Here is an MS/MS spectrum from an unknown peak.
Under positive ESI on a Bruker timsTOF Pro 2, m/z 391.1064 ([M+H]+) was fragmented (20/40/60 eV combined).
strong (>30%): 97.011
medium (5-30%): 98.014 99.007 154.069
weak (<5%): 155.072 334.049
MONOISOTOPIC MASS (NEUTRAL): 390.0984. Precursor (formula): C18H20FN4OS2+. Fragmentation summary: 154.069 C8H12NS+; 97.011 C5H5S+. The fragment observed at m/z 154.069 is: C8H12NS+. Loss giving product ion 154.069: C10H8FN3OS. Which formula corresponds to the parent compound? C18H19FN4OS2. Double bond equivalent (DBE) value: 11. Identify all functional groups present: amide, tertiary amine, benzene ring, thiophene, aryl fluoride. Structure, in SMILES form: CCN(Cc1cccs1)Cc1nnc(C(=O)NCc2ccc(F)cc2)s1.
